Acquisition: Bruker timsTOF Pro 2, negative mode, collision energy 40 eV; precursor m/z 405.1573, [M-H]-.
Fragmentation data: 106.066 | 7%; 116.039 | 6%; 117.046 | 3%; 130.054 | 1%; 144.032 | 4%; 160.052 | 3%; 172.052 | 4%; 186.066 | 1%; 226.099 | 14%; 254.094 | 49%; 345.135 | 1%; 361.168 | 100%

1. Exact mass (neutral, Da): 406.1641
2. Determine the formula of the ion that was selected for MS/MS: C22H21N4O4-
3. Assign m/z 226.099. C13H12N3O-
4. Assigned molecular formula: C22H22N4O4
5. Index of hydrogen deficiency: 14
6. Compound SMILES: CN(C(=O)C1CCN(C(=O)c2ccc3[nH]nc(C(=O)O)c3c2)CC1)c1ccccc1
